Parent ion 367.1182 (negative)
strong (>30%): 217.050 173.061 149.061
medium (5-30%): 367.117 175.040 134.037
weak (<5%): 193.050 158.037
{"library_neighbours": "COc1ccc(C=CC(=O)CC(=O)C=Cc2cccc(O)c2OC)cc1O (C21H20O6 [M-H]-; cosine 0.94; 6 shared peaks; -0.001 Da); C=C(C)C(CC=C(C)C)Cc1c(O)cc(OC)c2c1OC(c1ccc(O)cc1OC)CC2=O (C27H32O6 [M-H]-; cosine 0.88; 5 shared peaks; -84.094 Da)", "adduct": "[M-H]-", "neutral_mass": "368.1260", "candidate_formulas": "C21H20O6 (-1.4 ppm), C11H24ClF3N4O2S (-1.6 ppm), C14H17FN6O5 (+2.8 ppm); 55 CHNOPSFCl formulas within 5 ppm", "formula": "C21H20O6", "fragments": "217.050 C12H9O4-, 173.061 C11H9O2-, 149.061 C9H9O2-", "np_class": "Shikimates and Phenylpropanoids / Diarylheptanoids / Linear diarylheptanoids", "smiles": "COc1cc(C=CC(=O)CC(=O)C=Cc2ccc(O)c(OC)c2)ccc1O", "name": "curcumin", "instrument": "Orbitrap ID-X", "collision_energy": "NCE 20"}
